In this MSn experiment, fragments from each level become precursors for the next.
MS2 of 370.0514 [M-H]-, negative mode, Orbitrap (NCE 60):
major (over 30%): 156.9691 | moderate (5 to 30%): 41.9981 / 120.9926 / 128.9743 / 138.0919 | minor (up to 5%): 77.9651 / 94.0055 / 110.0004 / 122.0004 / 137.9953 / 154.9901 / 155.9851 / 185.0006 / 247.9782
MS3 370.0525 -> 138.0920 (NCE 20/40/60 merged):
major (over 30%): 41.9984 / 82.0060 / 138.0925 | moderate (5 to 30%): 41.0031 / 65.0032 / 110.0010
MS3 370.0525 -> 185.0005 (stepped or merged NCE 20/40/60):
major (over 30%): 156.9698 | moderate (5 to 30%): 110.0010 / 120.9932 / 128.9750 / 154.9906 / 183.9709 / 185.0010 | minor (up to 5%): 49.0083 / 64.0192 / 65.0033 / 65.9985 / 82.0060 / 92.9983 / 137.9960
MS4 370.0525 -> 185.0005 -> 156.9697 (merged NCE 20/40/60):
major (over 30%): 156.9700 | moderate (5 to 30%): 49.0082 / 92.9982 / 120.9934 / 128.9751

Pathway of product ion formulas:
C16H17ClNO5S- -(C8H5ClO4S)-> C8H12NO-
- Which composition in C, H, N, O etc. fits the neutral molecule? C16H18ClNO5S
- What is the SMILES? O=C(CC1CCC2CC12)NS(=O)(=O)c1cc2c(cc1Cl)OCCO2
